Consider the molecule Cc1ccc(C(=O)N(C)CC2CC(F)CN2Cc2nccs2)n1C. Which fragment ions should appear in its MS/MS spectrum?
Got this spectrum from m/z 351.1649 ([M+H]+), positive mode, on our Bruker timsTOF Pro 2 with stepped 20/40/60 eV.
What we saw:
|m/z (Th)|I|
|:-:|:-:|
|351.166|29|
|256.092|3|
|199.071|11|
|122.061|100|
|108.081|2|
|98.007|11|
|94.066|6|
CCS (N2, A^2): 179.3
